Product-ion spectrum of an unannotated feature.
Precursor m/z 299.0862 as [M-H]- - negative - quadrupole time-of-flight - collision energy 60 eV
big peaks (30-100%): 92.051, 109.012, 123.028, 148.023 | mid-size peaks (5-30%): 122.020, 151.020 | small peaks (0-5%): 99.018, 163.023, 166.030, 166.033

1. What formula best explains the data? C16H16N2O2S
2. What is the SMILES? Cc1ccc(C(=O)NCC(N)=O)c(Sc2ccccc2)c1
